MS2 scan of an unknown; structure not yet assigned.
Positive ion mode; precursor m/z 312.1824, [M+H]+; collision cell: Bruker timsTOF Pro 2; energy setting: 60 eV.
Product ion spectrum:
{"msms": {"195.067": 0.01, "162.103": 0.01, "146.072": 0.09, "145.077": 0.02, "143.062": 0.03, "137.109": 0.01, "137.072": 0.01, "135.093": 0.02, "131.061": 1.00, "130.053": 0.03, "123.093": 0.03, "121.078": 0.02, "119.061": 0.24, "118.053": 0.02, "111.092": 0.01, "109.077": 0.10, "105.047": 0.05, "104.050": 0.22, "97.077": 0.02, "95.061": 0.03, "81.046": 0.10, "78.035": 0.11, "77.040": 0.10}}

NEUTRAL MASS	311.1746
PRECURSOR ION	C17H22N5O+
FRAGMENTS	146.072 C8H8N3+, 131.061 C8H7N2+, 119.061 C7H7N2+, 109.077 C6H9N2+, 105.047 C6H5N2+, 104.050 C7H6N+, 81.046 C4H5N2+, 78.035 C5H4N+
FORMULA	C17H21N5O
RDBE	10
GROUPS	secondary amine, pyridine, imidazole
SMILES	CCn1ccnc1C1OCCC1NCc1cccc2nccn12
